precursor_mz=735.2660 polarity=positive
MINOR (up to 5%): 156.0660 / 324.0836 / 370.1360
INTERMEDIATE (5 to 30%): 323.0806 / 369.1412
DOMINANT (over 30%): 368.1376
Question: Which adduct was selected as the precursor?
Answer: [2M+H]+
Question: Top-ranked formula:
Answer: C17H22ClN3O4
Question: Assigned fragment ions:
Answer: 368.1376 C17H23ClN3O4+
Question: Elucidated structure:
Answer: CN(C)CCN(CC(=O)O)C(=O)C1CC(=O)N(c2ccc(Cl)cc2)C1
Question: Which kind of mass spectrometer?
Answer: Bruker timsTOF Pro 2
Question: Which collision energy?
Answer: 40 eV
Question: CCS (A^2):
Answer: 259.5
